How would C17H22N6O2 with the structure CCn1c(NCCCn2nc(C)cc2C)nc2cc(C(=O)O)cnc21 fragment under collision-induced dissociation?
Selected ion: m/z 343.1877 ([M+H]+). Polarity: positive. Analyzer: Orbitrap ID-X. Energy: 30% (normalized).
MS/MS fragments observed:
137.1071 100.0 C8H13N2+,
247.1191 78.9 C12H15N4O2+,
219.0877 7.9 C10H11N4O2+,
343.1880 6.2 C17H23N6O2+
